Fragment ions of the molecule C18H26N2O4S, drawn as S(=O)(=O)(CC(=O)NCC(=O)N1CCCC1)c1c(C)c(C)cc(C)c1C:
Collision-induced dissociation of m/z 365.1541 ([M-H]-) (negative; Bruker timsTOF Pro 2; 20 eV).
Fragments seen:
[211.0797] 1000 = C11H15O2S-; [230.1195] 209; [365.1541] 93 = C18H25N2O4S-;
[259.1816] 81; [188.1067] 39; [78.9865] 24 = CH3O2S-
